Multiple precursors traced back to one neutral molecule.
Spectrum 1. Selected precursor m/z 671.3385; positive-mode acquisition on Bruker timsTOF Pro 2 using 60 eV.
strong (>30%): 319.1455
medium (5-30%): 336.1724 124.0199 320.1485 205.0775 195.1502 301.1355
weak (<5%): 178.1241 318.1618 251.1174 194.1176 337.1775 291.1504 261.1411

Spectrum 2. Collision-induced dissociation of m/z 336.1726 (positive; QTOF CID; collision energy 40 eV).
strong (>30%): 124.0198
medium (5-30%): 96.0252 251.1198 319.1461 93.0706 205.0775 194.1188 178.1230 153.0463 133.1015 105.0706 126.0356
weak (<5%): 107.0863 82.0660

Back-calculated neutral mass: 335.1656 from 671.3385 as [2M+H]+; 335.1653 from 336.1726 as [M+H]+.
{"formula": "C17H22FN3O3", "fragments": "from the [M+H]+ precursor, 319.1461 C17H20FN2O3+; 251.1198 C13H16FN2O2+; 205.0775 C11H10FN2O+; 124.0198 C6H3FNO+; 96.0252 C5H3FN+", "smiles": "NC(=O)C1CCOC1CC1CCN(C(=O)c2cncc(F)c2)CC1", "name": "(2R,3R)-2-{[1-(5-fluoropyridine-3-carbonyl)piperidin-4-yl]methyl}oxolane-3-carboxamide"}
